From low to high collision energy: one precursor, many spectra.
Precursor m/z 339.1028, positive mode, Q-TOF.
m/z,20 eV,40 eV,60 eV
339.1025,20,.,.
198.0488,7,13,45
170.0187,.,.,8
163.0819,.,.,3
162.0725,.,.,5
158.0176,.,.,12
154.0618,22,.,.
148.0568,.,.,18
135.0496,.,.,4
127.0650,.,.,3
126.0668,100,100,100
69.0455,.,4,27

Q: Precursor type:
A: [M+H]+
Q: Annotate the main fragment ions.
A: 198.0488 C10H10ClFN+, 158.0176 C7H6ClFN+, 154.0618 C6H8N3O2+, 148.0568 C9H7FN+
Q: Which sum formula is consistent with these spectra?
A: C15H16ClFN4O2
Q: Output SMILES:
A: Cc1nn(CC(=O)N2CCCc3c(F)ccc(Cl)c32)c(=O)n1C
